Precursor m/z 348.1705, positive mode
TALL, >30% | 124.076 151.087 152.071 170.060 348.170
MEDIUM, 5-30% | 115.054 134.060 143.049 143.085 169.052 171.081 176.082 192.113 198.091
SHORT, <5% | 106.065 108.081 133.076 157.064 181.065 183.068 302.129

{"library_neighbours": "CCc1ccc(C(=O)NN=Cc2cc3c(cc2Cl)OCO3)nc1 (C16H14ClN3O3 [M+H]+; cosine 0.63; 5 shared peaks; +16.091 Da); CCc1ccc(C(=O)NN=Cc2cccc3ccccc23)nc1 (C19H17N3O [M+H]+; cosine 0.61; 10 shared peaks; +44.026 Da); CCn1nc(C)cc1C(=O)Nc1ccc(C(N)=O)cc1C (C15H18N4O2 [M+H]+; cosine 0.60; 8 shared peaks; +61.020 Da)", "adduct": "[M+H]+", "candidate_formulas": "C21H21N3O2 (-0.4 ppm), C12H23FN7O2P (-0.8 ppm), C13H25N5O4S (+1.4 ppm), C16H22ClN7 (+2.0 ppm); 23 CHNOPSFCl formulas within 5 ppm", "formula": "C21H21N3O2", "smiles": "CCOc1ccc2ccccc2c1C=NNC(=O)c1ccc(CC)cn1", "instrument": "Orbitrap ID-X", "collision_energy": "NCE 30%"}
